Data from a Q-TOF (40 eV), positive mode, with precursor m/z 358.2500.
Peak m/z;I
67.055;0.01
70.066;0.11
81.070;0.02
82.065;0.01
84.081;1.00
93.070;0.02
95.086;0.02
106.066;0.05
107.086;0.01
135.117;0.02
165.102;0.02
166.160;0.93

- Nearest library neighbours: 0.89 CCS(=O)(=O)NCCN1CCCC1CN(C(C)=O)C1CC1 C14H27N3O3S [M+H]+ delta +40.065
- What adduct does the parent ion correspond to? [M+H]+
- Which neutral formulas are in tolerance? C16H34F3N3S (+0.5 ppm), C21H31N3O2 (+3.1 ppm), C15H33F2N3O4 (-3.3 ppm), C16H29F2N7 (-7.1 ppm), C14H28FN9O (+7.4 ppm); 21 CHNOPSFCl formulas within 10 ppm
- Composition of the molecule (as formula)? C21H31N3O2
- Groups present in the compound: amide; tertiary amine; benzene ring; pyrrolidine
- Annotation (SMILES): NC(=O)CCN(C(=O)CN1CCCC1C1CCCCC1)c1ccccc1
